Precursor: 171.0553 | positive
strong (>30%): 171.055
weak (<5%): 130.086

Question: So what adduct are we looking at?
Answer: [M+H-H2O]+
Question: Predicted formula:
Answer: C10H8N2O2
Question: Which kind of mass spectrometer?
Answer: Orbitrap ID-X
Question: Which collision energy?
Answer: 20% (normalized)
